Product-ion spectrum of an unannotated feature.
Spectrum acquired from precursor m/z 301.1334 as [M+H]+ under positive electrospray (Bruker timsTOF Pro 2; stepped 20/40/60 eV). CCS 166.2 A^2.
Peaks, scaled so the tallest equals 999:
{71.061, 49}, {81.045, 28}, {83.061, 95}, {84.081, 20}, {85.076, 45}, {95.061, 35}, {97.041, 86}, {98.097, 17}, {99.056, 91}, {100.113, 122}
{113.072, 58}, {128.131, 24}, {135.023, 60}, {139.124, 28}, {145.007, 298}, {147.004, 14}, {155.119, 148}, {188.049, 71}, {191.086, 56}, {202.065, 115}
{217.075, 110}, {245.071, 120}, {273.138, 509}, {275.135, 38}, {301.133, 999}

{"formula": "C12H20N4O3S", "smiles": "CC(C)CN1CCN(S(=O)(=O)c2ccnn2C)CC1=O"}
